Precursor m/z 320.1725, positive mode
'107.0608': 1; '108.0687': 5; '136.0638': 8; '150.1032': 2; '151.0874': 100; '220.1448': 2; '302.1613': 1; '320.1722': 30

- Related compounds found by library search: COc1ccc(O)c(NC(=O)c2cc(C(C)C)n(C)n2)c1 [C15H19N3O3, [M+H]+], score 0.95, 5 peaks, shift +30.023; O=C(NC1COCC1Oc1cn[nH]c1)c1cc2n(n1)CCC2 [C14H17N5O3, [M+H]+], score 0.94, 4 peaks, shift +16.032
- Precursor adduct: [M+H]+
- Possible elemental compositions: C10H24F3N5OS (-0.4 ppm), C15H21N5O3 (+2.5 ppm), C9H22N9O2P (+5.7 ppm); 20 CHNOPSFCl formulas within 10 ppm
- Formula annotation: C15H21N5O3
- What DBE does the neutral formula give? 8
- In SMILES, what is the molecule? CC(C)c1cc(C(=O)NC2COCC2Oc2cn[nH]c2)nn1C
- Library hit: 1-methyl-5-(propan-2-yl)-N-[(3S,4S)-4-(1H-pyrazol-4-yloxy)oxolan-3-yl]-1H-pyrazole-3-carboxamide
- MS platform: Bruker timsTOF Pro 2
- CE: stepped 20/40/60 eV
- Collision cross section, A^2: 175.3
